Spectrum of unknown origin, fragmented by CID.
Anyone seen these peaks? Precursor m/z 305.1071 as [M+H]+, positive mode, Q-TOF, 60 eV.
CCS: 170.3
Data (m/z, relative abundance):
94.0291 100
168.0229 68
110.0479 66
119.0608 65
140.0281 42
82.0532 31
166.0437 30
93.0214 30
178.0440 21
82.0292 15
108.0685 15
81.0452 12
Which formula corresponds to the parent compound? C14H16N4O2S. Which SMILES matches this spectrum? CCc1nocc1CSc1nnc(-c2ccco2)n1CC.
